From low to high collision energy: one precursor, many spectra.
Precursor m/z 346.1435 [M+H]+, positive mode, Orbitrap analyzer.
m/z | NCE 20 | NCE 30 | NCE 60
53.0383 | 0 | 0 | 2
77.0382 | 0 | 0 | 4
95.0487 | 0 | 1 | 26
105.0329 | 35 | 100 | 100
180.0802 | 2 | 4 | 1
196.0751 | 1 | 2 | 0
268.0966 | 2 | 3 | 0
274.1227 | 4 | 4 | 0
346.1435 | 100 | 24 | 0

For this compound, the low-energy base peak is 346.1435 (C22H20NO3+) and the high-energy base peak is 105.0329 (C7H5O+).
Q: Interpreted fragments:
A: 105.0329 C7H5O+, 95.0487 C6H7O+
Q: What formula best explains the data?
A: C22H19NO3
Q: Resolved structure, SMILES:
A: CCOC(=O)c1ccc(N(C(=O)c2ccccc2)c2ccccc2)cc1
Q: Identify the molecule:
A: ethyl 4-(benzoylanilino)benzoate
